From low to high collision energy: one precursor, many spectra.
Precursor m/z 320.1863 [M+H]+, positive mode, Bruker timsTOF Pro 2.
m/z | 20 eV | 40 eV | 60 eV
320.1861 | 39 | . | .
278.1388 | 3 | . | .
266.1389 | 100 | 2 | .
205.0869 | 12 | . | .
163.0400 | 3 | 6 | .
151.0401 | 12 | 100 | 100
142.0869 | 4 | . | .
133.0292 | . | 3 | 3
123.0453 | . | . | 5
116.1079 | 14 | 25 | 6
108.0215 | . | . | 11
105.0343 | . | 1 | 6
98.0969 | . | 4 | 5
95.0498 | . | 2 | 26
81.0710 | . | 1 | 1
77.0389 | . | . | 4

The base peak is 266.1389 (C14H20NO4+) when the collision energy is low and 151.0401 (C8H7O3+) when it is high.
Peak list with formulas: 266.1389 C14H20NO4+, 205.0869 C12H13O3+, 151.0401 C8H7O3+, 116.1079 C6H14NO+, 108.0215 C6H4O2+, 95.0498 C6H7O+
Formula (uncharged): C18H25NO4
Identify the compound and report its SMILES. COc1ccc(C(=O)N2CCC(CO)CC2)c(OCC2CC2)c1
